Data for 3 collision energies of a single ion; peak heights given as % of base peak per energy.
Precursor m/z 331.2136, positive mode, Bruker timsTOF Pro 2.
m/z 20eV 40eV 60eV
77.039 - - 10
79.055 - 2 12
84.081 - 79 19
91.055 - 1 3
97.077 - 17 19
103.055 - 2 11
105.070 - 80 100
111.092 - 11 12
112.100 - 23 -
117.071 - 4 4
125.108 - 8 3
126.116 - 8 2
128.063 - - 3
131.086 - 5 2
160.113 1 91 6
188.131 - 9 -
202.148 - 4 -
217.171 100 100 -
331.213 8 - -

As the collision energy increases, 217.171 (C14H21N2+) gives way to 105.070 (C8H9+) as the dominant ion.
adduct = [M+H]+
fragments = 217.171 C14H21N2+, 160.113 C11H14N+, 112.100 C6H12N2+, 111.092 C6H11N2+, 105.070 C8H9+, 103.055 C8H7+, 97.077 C5H9N2+, 84.081 C5H10N+
formula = C18H26N4O2
smiles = COCc1noc(C(C)N2CCN(CCc3ccccc3)CC2)n1
